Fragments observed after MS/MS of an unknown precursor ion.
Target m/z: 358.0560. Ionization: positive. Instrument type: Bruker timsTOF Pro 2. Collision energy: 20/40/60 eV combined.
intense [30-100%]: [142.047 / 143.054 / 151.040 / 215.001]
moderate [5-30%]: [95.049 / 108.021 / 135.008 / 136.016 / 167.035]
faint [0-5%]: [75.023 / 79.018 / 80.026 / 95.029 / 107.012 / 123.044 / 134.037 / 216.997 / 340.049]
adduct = [M+H]+
formula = C15H13F2NO5S
smiles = COc1ccc(S(=O)(=O)N(C)c2c(F)cccc2F)cc1C(=O)O
